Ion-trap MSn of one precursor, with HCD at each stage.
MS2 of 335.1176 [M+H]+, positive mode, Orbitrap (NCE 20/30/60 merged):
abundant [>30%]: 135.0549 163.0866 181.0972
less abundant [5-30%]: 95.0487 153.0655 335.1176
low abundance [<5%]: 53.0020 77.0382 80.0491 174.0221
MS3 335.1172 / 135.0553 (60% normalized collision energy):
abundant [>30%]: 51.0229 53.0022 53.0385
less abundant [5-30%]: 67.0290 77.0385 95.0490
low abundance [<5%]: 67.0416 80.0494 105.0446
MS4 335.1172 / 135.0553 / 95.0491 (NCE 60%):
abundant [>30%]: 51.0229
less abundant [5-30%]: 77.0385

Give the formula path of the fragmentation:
C15H19N4O3S+, minus C8H12N2O2S gives C7H7N2O+, minus CN2 gives C6H7O+
1. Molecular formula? C15H18N4O3S
2. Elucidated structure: CCn1nc(C(=O)Nc2ccnc(S(C)(=O)=O)c2)cc1C1CC1
